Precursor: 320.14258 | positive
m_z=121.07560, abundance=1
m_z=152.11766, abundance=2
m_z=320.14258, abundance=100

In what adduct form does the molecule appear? [M+H]+
Which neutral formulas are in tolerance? C16H21N3O2S (-0.5 ppm), C8H23ClFN7OS (-1.4 ppm), C11H22ClN7S (+2.2 ppm), C9H21N9S2 (-2.6 ppm), C12H24ClF2NO4 (-2.8 ppm); 23 CHNOPSFCl formulas within 5 ppm
Which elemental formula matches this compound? C16H21N3O2S
Tentative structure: Cc1cnn(CC2CN(S(=O)(=O)CCc3ccccc3)C2)c1
MS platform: Orbitrap ID-X
Energy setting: NCE 20
